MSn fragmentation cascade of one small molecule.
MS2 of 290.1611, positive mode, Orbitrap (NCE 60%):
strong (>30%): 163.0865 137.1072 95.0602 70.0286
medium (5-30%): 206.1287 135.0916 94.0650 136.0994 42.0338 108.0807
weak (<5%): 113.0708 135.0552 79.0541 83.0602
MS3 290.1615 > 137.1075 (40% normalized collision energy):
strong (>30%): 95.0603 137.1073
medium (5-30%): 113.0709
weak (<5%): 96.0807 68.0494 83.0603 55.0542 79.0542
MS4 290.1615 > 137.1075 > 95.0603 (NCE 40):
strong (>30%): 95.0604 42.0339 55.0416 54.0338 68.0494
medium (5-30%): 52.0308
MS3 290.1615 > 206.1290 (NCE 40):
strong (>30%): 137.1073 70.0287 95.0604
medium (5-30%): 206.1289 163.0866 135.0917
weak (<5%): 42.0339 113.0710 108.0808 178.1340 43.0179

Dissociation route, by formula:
C14H20N5O2+ -(C6H7N3O2)-> C8H13N2+ -(C3H6)-> C5H7N2+
C14H20N5O2+ -(C3H4N2O)-> C11H16N3O+
ADDUCT	[M+H]+
FORMULA	C14H19N5O2
SMILES	Cc1noc(C(C)NC(=O)c2c3c(nn2C)CCCC3)n1
